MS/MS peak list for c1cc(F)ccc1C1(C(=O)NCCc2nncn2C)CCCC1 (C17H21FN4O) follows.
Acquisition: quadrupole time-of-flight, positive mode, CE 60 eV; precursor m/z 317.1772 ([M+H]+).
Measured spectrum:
n	m/z	height %	annotation
1	110.0724	18
2	109.0456	100	C7H6F+
3	98.0724	11	C4H8N3+
4	83.0304	4
Ion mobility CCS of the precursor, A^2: 176.8
